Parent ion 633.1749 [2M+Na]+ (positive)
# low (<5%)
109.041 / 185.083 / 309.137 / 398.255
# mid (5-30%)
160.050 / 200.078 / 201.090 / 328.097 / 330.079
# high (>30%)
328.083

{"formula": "C15H16ClN3O2", "smiles": "Cn1cnc(C(=O)N2CCC(Oc3ccccc3Cl)C2)c1", "instrument": "Bruker timsTOF Pro 2", "collision_energy": "60 eV", "ccs": "251.4"}
